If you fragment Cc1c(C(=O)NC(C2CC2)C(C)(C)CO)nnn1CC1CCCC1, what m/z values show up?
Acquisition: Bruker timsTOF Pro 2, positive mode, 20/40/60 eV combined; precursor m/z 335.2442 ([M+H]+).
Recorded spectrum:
**major [>30%]** 209.141 [C10H17N4O+]
**moderate [5-30%]** 192.114 [C10H14N3O+] / 335.245 [C18H31N4O2+] / 109.102 [C8H13+] / 83.086 [C6H11+] / 210.139 / 124.113 [C8H14N+]
**minor [<5%]** 136.113 [C9H14N+] / 81.071 [C6H9+] / 110.035 [C4H4N3O+]
